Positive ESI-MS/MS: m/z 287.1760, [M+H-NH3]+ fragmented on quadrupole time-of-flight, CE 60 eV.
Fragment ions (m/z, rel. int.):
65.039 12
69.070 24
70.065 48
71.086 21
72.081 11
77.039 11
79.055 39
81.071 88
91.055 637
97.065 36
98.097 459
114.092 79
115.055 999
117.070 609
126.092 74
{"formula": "C17H25N3O2", "name": "1-(4-amino-4-phenylbutanoyl)-6-methylpiperidine-3-carboxamide", "smiles": "CC1CCC(C(N)=O)CN1C(=O)CCC(N)c1ccccc1"}
